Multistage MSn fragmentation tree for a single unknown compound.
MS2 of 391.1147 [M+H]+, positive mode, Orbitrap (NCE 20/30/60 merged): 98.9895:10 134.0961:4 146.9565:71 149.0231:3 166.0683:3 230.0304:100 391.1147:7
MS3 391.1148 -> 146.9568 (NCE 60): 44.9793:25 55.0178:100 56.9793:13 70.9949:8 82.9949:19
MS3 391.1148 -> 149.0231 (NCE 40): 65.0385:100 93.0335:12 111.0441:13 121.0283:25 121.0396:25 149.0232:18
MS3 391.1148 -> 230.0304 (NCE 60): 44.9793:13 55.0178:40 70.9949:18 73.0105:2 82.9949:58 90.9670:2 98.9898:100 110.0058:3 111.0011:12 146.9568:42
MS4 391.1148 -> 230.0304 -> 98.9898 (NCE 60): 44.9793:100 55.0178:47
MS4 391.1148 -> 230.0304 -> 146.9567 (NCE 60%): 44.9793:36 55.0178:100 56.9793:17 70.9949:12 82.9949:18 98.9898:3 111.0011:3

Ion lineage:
C19H23N2O3S2+ -(C15H20N2O)-> C4H3O2S2+
C19H23N2O3S2+ -(C10H11NO)-> C9H12NO2S2+ -(C5H9N)-> C4H3O2S2+
- Neutral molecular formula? C19H22N2O3S2
- Structure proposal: C1CCCC(C(=O)N2CCc3ccccc3C2)N1S(=O)(=O)c1cccs1
